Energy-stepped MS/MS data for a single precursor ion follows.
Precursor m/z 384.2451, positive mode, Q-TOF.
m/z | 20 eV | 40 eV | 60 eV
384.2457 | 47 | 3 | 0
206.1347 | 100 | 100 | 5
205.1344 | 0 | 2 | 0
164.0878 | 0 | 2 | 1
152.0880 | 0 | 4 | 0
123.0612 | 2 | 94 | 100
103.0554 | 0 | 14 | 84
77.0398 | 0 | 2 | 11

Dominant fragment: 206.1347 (C13H17FN+) at low energy, 123.0612 (C8H8F+) at high energy.
Adduct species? [M+H]+
Fragmentation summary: 206.1347 C13H17FN+; 123.0612 C8H8F+
Empirical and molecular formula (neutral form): C23H30FN3O
Give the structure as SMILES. CN(C)C(=O)Cc1ccc(NC2CCN(CCc3ccc(F)cc3)CC2)cc1
